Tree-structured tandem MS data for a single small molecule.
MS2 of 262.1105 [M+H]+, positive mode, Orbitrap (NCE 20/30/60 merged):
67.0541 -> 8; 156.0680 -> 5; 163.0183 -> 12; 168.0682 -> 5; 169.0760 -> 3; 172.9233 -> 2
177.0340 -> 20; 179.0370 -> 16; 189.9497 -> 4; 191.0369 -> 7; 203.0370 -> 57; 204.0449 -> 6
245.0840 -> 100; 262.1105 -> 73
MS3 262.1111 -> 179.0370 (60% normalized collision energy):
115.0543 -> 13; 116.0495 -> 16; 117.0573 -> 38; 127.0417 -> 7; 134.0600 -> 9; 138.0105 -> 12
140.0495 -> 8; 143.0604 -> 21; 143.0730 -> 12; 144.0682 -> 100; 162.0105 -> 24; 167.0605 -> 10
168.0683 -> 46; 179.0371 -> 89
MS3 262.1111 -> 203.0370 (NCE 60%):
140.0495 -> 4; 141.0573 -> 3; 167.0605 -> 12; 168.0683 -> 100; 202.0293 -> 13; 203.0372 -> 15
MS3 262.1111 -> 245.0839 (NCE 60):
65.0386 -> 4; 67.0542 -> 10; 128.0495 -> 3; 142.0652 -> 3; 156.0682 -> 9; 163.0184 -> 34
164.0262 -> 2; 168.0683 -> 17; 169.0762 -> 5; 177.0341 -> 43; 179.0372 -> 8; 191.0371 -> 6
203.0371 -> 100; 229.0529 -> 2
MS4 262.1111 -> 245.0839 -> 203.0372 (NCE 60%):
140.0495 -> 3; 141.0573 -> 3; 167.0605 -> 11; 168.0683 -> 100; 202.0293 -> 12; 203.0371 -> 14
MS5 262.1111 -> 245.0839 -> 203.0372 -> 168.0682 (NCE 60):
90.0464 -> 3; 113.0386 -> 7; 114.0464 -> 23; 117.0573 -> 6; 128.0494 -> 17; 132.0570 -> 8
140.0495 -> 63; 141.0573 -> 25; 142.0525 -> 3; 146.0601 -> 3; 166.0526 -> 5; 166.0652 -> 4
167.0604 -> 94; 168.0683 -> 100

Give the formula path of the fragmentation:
C14H17ClN3+ -(C5H9N)-> C9H8ClN2+
C14H17ClN3+ -(C3H9N)-> C11H8ClN2+
C14H17ClN3+ -(H3N)-> C14H14ClN2+ -(C3H6)-> C11H8ClN2+ -(Cl)-> C11H8N2+
{"formula": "C14H16ClN3", "smiles": "NC(CNc1ccnc2cc(Cl)ccc12)C1CC1"}
